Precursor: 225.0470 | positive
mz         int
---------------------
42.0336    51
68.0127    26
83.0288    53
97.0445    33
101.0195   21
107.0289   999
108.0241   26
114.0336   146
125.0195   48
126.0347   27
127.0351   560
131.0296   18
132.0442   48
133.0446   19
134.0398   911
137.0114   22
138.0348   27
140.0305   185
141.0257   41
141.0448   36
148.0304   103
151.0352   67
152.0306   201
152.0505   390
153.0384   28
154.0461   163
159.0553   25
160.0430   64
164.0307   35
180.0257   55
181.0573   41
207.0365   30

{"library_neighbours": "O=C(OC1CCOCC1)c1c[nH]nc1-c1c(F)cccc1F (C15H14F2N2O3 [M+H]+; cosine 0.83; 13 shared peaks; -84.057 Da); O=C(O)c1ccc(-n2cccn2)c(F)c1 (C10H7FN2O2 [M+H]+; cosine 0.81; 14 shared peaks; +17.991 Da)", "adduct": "[M+H]+", "neutral_mass": "224.0397", "candidate_formulas": "C10H6F2N2O2 (0.0 ppm), C11H10FO2P (-2.3 ppm), C12H10ClFO (-3.1 ppm); 8 CHNOPSFCl formulas within 5 ppm", "formula": "C10H6F2N2O2", "smiles": "O=C(O)c1cn[nH]c1-c1c(F)cccc1F", "instrument": "Orbitrap ID-X", "collision_energy": "NCE 60"}
